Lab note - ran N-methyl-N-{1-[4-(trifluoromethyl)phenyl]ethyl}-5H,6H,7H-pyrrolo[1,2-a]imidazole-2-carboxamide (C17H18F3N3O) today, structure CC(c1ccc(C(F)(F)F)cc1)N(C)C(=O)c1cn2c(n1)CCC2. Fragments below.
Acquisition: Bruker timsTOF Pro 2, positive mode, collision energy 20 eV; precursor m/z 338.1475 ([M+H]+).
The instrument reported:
**S [above 30% of base peak]** 166.098	135.056
**M [5-30%]** 338.148	173.058
CCS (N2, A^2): 182.1
